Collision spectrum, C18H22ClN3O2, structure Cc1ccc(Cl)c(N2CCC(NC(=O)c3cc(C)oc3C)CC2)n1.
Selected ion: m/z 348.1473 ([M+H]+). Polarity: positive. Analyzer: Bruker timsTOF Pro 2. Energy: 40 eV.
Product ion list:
**dominant [30-100%]** 123.0445; 155.0376
**intermediate [5-30%]** 81.0342; 181.0533
**minor [0-5%]** 126.0111; 209.0850
CCS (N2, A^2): 182.3
